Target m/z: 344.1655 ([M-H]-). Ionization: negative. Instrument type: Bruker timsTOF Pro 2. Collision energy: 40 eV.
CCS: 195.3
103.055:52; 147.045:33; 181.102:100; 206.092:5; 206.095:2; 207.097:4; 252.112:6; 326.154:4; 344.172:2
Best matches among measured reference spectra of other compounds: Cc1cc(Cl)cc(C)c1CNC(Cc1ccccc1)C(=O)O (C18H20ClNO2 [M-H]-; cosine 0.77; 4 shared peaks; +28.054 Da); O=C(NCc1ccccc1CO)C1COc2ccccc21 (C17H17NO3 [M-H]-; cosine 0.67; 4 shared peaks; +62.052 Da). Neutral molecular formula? C23H23NO2. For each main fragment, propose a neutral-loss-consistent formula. 326.154 C23H20NO-; 181.102 C14H13-; 147.045 C9H7O2-; 103.055 C8H7-. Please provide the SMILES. Cc1ccc(-c2cccc(CNC(Cc3ccccc3)C(=O)O)c2)cc1.
